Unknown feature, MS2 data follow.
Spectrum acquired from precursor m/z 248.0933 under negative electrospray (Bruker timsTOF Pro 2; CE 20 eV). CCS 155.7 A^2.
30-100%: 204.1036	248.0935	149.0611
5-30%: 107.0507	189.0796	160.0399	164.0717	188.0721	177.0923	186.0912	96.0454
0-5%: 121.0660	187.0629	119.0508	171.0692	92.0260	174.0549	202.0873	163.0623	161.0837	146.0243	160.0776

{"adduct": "[M-H]-", "formula": "C13H15NO4", "smiles": "COc1cccc(C(=O)N(CC(=O)O)C2CC2)c1"}
